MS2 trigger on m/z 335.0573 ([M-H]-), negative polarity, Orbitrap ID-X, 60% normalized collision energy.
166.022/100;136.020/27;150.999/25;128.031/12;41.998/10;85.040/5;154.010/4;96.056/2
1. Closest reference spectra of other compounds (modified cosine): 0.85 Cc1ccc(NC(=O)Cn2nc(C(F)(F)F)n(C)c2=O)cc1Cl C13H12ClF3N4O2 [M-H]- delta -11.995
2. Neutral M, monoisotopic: 336.0646
3. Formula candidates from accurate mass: C12H9F5N4O2 (0.0 ppm), C10H6F2N10O2 (+0.7 ppm), C11H16F4O5S (-2.6 ppm), C10H22FO5PS2 (+4.6 ppm), C15H16F4S2 (+4.8 ppm); 58 CHNOPSFCl formulas within 5 ppm
4. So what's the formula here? C12H9F5N4O2
5. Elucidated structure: Cn1c(C(F)(F)F)nn(CC(=O)Nc2cc(F)ccc2F)c1=O
